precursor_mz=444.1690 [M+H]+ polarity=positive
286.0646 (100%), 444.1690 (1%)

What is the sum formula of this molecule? C21H25N5O4S
Assign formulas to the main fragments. 286.0646 C14H12N3O2S+
SMILES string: CCOC(=O)N1CCN(C(=O)CSc2nc3c([nH]c4ccccc43)c(=O)n2CC)CC1
MS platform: Orbitrap ID-X
Energy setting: 20% (normalized)
